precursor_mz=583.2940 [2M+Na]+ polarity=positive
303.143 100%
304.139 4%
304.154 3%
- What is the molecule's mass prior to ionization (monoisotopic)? 280.1535
- Chemical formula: C13H20N4O3
- Elemental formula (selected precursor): C26H40N8NaO6+
- Instrument: Bruker timsTOF Pro 2
- Which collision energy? 20 eV
- CCS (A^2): 230.6
